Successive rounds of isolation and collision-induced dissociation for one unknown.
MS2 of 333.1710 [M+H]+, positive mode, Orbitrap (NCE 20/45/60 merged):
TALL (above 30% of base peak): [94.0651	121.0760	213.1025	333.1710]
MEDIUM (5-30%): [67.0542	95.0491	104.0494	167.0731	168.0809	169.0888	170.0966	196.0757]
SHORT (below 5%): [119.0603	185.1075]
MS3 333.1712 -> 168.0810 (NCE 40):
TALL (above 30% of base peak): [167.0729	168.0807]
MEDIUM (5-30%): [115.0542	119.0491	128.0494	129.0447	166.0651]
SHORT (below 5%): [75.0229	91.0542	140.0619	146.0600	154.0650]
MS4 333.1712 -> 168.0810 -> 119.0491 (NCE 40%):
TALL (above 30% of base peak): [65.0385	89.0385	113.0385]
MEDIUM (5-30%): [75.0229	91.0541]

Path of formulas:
C20H21N4O+ -(C8H11N3O)-> C12H10N+
- Neutral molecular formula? C20H20N4O
- Connectivity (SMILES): O=C(NC1CCc2nc[nH]c2C1)c1cc(C2CC2)nc2ccccc12
